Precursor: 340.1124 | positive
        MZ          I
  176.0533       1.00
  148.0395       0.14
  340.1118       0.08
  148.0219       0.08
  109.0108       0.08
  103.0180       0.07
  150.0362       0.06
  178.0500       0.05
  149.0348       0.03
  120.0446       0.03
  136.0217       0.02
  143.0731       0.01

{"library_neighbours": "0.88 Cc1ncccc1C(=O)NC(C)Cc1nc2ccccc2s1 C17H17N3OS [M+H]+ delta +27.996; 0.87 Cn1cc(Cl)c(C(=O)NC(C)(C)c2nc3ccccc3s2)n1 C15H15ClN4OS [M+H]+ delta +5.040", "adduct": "[M+H]+", "formula": "C18H17N3O2S", "precursor_ion": "C18H18N3O2S+", "groups": "amide; benzene ring; thiazole", "smiles": "CC(Cc1nc2ccccc2s1)NC(=O)c1ccc(C(N)=O)cc1", "instrument": "Bruker timsTOF Pro 2", "collision_energy": "20/40/60 eV combined", "ccs": "184.9"}
